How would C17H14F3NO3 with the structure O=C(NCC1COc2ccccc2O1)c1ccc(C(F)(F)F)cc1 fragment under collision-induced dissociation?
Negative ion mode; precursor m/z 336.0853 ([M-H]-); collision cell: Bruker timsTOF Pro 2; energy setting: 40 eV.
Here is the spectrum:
> 30 %: 109.030 [C6H5O2-]
5–30 %: 188.033 [C8H5F3NO-]; 145.027 [C7H4F3-]; 108.022 [C6H4O2-]
